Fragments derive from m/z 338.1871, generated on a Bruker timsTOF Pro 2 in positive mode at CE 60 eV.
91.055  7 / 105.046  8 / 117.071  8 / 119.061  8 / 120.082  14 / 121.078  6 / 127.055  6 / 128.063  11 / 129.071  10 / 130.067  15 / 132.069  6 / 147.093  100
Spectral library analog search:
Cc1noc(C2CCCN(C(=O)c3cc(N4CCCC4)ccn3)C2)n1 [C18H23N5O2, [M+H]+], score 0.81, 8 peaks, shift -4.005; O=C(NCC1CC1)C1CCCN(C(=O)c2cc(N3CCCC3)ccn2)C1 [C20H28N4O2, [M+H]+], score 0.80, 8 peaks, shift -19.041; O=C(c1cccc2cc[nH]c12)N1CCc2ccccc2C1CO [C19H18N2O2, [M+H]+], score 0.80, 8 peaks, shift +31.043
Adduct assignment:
[M+H]+
Neutral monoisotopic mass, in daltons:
337.1790
Assigned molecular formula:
C20H23N3O2
Which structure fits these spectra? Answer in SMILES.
O=C(c1cc(N2CCCC2)ccn1)N1CCc2ccccc2C1CO
